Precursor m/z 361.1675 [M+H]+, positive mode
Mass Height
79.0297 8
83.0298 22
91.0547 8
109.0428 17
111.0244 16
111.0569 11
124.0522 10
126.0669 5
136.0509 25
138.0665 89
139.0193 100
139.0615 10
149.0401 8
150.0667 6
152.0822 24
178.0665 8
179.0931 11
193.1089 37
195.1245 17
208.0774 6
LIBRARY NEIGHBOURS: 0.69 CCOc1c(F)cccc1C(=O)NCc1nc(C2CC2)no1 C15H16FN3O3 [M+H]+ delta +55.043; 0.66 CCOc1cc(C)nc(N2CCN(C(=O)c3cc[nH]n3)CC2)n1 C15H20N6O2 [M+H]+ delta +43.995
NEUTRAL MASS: 360.1598
FORMULA: C18H21FN4O3
FRAGMENTS: 193.1089 C9H13N4O+; 152.0822 C7H10N3O+; 139.0193 C7H4FO2+; 138.0665 C6H8N3O+; 136.0509 C6H6N3O+
DIAGNOSTIC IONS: 109.0428 = fluorobenzyl
GROUPS: amide; methoxy; benzene ring; piperazine; pyrimidine; aryl fluoride
SMILES: CCOc1c(F)cccc1C(=O)N1CCN(c2cc(OC)ncn2)CC1
INSTRUMENT: Bruker timsTOF Pro 2
COLLISION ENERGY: 60 eV
CCS: 184.4
